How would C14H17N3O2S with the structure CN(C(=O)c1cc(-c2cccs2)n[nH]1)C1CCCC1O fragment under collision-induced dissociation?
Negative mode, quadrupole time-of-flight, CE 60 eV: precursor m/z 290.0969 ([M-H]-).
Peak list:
65.0154 543 C3HN2-
82.9964 217 C4H3S-
104.0517 423 C7H6N-
106.0666 999 C7H8N-
107.9924 898
118.9963 21
134.0217 22
146.9915 176
149.0187 484 C7H5N2S-
174.0118 40
175.0181 27
177.0126 134 C8H5N2OS-
204.0246 40 C9H6N3OS-
